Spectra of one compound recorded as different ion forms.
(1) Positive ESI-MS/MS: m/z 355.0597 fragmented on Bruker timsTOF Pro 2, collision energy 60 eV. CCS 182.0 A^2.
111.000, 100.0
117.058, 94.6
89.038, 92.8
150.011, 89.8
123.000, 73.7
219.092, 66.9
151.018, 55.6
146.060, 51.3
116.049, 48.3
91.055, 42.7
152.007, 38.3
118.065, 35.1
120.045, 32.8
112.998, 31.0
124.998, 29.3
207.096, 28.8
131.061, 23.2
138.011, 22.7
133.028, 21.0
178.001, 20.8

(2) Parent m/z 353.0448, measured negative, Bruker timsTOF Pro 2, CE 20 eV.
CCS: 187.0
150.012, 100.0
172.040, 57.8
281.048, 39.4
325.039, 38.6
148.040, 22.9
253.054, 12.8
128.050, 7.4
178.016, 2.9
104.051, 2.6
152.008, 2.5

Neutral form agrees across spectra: 354.0524 from 355.0597 as [M+H]+; 354.0521 from 353.0448 as [M-H]-.
Q: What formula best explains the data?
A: C17H11ClN4O3
Q: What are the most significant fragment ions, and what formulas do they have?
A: from the [M+H]+ precursor, 117.058 C8H7N+, 116.049 C8H6N+, 111.000 C6H4Cl+, 91.055 C7H7+, 89.038 C7H5+
Q: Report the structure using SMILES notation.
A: O=C(Nc1ccc2c(c1)C(=O)OC2)c1cn(-c2cccc(Cl)c2)nn1
